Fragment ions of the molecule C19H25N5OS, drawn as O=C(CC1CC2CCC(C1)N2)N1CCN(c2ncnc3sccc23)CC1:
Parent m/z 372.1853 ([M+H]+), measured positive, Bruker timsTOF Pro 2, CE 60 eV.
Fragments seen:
**m [5 to 30%]** 77.040, 79.056, 91.055, 96.045, 107.087, 109.102, 110.097, 135.082, 204.060
**s [over 30%]** 81.071, 93.071, 109.066, 124.113, 152.108, 178.044, 221.086
